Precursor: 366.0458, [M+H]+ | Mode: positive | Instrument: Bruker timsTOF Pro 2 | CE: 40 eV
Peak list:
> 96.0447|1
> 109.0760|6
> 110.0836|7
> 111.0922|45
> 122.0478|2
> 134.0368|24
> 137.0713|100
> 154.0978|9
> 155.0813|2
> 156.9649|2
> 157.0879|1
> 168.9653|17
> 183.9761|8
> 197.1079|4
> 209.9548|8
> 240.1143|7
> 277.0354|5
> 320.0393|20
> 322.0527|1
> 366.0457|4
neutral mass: 365.0375
precursor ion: C15H17BrN3O3+
fragments: 137.0713 C7H9N2O+, 134.0368 C6H4N3O+, 111.0922 C6H11N2+
formula: C15H16BrN3O3
rdbe: 9
groups: carboxylic acid; amide; benzene ring; pyrazole; aryl bromide
name: 2-(2-bromophenyl)-2-[(1,3,5-trimethyl-1H-pyrazol-4-yl)formamido]acetic acid
smiles: Cc1nn(C)c(C)c1C(=O)NC(C(=O)O)c1ccccc1Br
